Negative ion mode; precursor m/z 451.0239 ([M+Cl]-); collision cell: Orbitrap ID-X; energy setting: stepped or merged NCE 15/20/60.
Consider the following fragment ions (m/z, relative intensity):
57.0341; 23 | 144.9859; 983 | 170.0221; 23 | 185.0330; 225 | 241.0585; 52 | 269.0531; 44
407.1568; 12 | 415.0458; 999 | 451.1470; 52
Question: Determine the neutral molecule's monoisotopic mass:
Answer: 416.0551
Question: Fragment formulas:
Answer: 415.0458 C18H12ClF4N2O3-, 185.0330 C8H4F3N2-, 144.9859 C6H3ClFO-
Question: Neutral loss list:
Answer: ClH (hydrogen chloride) to 415.0458
Question: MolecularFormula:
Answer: C18H13ClF4N2O3
Question: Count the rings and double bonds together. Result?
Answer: 11
Question: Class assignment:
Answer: Benzenoids > Benzene and substituted derivatives > Trifluoromethylbenzenes
Question: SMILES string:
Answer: N(C(=O)C(C)(O)COc1ccc(Cl)c(F)c1)c1ccc(C#N)c(C(F)(F)F)c1
Question: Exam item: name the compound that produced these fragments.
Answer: S-23
